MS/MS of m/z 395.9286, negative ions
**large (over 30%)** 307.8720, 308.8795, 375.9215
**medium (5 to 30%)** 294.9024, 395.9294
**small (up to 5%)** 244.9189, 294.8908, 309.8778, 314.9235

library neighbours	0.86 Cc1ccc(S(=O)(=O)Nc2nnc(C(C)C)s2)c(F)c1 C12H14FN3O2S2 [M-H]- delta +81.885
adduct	[M-H]-
formula	C11H10BrF2N3O2S2
fragments	375.9215 C11H8BrFN3O2S2-
smiles	CC(C)c1nnc(NS(=O)(=O)c2cc(F)c(Br)cc2F)s1
instrument	Bruker timsTOF Pro 2
collision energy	20 eV
ccs	232.7
